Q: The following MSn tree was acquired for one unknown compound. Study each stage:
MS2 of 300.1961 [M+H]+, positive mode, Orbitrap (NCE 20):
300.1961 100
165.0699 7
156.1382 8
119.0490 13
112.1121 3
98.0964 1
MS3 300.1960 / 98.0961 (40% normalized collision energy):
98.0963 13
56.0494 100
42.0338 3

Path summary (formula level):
C19H26NO2+, minus C13H14O2 gives C6H12N+
Based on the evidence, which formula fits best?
C19H25NO2
Structure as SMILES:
CC1CCN(CC(O)COc2ccc3ccccc3c2)CC1
